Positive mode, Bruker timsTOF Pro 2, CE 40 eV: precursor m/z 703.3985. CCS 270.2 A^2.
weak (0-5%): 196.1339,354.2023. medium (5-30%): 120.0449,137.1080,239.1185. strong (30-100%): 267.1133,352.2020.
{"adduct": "[2M+H]+", "neutral_mass": "351.1947", "formula": "C21H25N3O2", "smiles": "Cc1ccc(N(CC(=O)N2CCCCC2)C(=O)c2ccc(C)nc2)cc1", "name": "6-methyl-N-(4-methylphenyl)-N-[2-oxo-2-(piperidin-1-yl)ethyl]pyridine-3-carboxamide"}
